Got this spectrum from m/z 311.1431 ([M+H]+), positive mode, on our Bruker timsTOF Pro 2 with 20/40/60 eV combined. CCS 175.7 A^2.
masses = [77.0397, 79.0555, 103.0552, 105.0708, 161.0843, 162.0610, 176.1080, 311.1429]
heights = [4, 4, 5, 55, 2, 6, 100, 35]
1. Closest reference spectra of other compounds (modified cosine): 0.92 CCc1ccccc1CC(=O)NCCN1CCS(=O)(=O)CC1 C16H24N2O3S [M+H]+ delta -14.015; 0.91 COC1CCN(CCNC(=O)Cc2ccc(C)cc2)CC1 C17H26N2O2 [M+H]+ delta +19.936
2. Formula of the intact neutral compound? C15H22N2O3S
3. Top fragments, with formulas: 176.1080 C11H14NO+; 105.0708 C8H9+; 103.0552 C8H7+; 79.0555 C6H7+; 77.0397 C6H5+
4. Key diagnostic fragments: 77.0397 = phenyl
5. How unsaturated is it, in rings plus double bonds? 6
6. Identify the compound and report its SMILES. CC(C(=O)NCCN1CCS(=O)(=O)CC1)c1ccccc1
7. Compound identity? N-[2-(1,1-dioxo-1lambda6-thiomorpholin-4-yl)ethyl]-2-phenylpropanamide
